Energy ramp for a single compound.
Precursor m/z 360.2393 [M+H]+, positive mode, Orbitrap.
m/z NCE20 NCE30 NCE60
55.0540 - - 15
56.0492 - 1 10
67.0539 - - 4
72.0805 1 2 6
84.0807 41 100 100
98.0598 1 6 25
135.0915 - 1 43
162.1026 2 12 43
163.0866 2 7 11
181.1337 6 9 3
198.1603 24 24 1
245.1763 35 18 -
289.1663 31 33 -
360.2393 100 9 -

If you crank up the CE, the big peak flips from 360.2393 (C19H30N5O2+) to 84.0807 (C5H10N+).
formula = C19H29N5O2
smiles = O=C(Cc1n[nH]c2c1CCCC2)NC1CCCN(C(=O)N2CCCC2)C1
